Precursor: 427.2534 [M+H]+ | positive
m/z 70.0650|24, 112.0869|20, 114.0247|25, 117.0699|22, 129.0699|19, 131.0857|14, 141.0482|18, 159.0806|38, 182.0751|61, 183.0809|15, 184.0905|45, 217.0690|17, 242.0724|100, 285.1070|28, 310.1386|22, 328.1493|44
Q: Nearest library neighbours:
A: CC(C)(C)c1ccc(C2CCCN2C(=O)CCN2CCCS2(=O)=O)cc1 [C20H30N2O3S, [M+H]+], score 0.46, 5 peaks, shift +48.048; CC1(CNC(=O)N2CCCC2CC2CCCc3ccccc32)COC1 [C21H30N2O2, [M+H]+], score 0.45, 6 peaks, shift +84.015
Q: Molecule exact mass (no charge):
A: 426.2453
Q: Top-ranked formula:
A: C24H34N4OS
Q: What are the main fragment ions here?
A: 328.1493 C18H22N3OS+; 184.0905 C8H14N3S+; 182.0751 C8H12N3S+
Q: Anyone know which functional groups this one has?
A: amide, tertiary amine, benzene ring, piperidine, piperazine, thiazole
Q: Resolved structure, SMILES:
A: CC1CCN(Cc2csc(N3CCN(C(=O)CCCc4ccccc4)CC3)n2)CC1
Q: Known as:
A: 1-(4-{4-[(4-METHYLPIPERIDIN-1-YL)METHYL]-1,3-THIAZOL-2-YL}PIPERAZIN-1-YL)-4-PHENYLBUTAN-1-ONE
Q: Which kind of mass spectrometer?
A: Orbitrap ID-X
Q: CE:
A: 60% (normalized)
